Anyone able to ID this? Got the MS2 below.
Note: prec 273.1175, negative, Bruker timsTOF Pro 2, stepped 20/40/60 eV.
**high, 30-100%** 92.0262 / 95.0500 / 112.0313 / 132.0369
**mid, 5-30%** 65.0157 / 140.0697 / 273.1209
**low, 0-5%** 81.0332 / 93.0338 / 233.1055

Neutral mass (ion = [M-H]-): 273.1175 + 1.0073 = 274.1248 Da.
How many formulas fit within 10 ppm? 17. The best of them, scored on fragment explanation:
C11H16F2N4O2 +2.4 ppm, 99%
C11H19FN4OS -5.8 ppm, 99%
C14H15FN4O +6.5 ppm, 99%
NOTE: C11H16F2N4O2 and C14H15FN4O tie on coverage -> reporting C11H16F2N4O2 (+2.4 ppm, RDBE 5)
Product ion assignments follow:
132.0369 C4H4F2N3-, loss of C7H11NO2
112.0313 C4H3FN3-, loss of C7H12FNO2
95.0500 C6H7O-, loss of C5H8F2N4O
Compound: C1(CNC(=O)Nc2cnn(C(F)F)c2)CCCC1O; Formula: C11H16F2N4O2
